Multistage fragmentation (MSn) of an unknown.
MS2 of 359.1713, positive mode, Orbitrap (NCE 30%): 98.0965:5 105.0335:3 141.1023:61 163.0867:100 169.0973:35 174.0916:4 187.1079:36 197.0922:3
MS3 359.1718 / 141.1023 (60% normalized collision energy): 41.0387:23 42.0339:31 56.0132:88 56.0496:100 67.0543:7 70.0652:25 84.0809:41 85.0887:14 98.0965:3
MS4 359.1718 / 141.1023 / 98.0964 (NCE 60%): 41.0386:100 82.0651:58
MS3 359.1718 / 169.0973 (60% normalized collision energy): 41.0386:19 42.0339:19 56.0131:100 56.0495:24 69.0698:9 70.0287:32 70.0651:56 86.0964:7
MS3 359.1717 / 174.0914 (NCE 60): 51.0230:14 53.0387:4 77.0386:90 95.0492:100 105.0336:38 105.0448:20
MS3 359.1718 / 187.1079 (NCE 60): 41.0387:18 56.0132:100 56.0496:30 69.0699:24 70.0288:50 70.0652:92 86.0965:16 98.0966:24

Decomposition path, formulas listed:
C18H23N4O4+, minus C11H10N2O3 gives C7H13N2O+, minus CHNO gives C6H12N+
C18H23N4O4+, minus C10H10N2O2 gives C8H13N2O2+
adduct	[M+H]+
formula	C18H22N4O4
smiles	CCC1(CC)NC(=O)N(CC(=O)Nc2ccc3c(c2)C(=O)NCC3)C1=O
